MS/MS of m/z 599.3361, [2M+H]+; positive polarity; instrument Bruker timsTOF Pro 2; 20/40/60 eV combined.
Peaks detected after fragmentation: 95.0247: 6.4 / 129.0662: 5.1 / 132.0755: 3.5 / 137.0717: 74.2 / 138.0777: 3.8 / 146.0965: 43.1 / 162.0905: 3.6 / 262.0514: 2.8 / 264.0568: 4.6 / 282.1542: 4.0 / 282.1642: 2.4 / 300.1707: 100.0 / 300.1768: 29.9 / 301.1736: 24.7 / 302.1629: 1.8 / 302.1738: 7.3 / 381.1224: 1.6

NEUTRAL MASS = 299.1634
FORMULA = C17H21N3O2
FRAGMENTS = 300.1707 C17H22N3O2+; 162.0905 C10H12NO+; 146.0965 C10H12N+; 137.0717 C7H9N2O+; 95.0247 C4H3N2O+
GROUPS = amide; alcohol; benzene ring; pyrazole
SMILES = CCCn1cc(C(=O)N2CCc3ccccc3C2CO)cn1
NAME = [2-(1-propyl-1H-pyrazole-4-carbonyl)-1,2,3,4-tetrahydroisoquinolin-1-yl]methanol
